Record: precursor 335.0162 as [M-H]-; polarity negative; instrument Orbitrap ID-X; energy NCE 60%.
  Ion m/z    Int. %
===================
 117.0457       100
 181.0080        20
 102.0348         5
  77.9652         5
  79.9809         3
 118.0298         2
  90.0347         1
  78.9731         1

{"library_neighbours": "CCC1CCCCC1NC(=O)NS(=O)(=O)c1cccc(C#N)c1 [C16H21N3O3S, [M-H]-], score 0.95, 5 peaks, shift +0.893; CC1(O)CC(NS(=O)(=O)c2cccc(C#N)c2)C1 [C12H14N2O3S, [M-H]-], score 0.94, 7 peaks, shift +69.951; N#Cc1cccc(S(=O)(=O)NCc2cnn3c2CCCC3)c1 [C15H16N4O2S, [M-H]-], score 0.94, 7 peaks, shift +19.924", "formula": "C14H12N2O4S2", "precursor_ion": "C14H11N2O4S2-", "fragments": "181.0080 C7H5N2O2S-; 102.0348 C7H4N-; 77.9652 NO2S-", "smiles": "N#Cc1cccc(S(=O)(=O)NC(CC(=O)O)c2ccsc2)c1"}
